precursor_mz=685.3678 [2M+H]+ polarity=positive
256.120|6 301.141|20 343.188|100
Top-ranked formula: C17H22N6O2. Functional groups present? amide, pyridine, piperidine. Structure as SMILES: CC(C)n1cnnc1C1CCCN(C(=O)c2ccc(C(N)=O)nc2)C1. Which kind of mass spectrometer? Bruker timsTOF Pro 2. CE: stepped 20/40/60 eV. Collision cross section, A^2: 250.5.
